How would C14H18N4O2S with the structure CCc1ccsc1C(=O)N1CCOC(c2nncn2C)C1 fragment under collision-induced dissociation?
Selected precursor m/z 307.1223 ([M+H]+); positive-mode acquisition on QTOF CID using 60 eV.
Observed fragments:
INTENSE | 111.0266 [C6H7S+] 139.0217 [C7H7OS+] 77.0386 97.0108 [C5H5S+]
MODERATE | 121.0110 [C7H5S+] 67.0543 96.0032 [C5H4S+] 123.9980
CCS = 165.5
